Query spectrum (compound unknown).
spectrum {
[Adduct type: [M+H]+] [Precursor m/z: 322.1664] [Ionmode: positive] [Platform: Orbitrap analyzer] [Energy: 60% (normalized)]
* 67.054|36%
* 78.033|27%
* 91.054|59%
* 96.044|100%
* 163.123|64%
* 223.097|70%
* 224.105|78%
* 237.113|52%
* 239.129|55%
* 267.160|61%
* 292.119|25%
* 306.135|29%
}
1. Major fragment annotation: 306.135 C17H16N5O+; 292.119 C16H14N5O+; 239.129 C14H15N4+; 237.113 C14H13N4+; 223.097 C13H11N4+; 78.033 C5H4N+
2. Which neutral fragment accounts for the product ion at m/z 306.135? CH4
3. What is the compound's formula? C18H19N5O
4. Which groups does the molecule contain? amide; pyridine; pyrazole; pyrimidine
5. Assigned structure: CC(C)c1cc(C(=O)NC2CC2)nc2cc(-c3ccccn3)nn12
6. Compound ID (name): N-CYCLOPROPYL-7-(PROPAN-2-YL)-2-(PYRIDIN-2-YL)PYRAZOLO[1,5-A]PYRIMIDINE-5-CARBOXAMIDE
